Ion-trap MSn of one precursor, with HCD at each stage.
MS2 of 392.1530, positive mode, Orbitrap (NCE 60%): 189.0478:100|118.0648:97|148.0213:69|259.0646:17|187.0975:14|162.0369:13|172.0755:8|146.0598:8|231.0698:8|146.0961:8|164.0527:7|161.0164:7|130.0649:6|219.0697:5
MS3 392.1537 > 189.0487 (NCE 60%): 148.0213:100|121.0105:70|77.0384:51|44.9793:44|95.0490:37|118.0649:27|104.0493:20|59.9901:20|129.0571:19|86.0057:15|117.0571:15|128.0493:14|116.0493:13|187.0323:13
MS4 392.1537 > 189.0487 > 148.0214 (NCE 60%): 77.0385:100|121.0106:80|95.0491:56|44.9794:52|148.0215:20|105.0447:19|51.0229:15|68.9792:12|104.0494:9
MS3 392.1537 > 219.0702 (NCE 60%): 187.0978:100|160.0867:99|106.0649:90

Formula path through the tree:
C21H22N5OS+ -(C11H11NO)-> C10H11N4S+
1. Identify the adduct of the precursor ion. [M+H]+
2. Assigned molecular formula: C21H21N5OS
3. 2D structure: O=C(CSc1nnc2n1CCN2c1ccccc1)N1CCCc2ccccc21
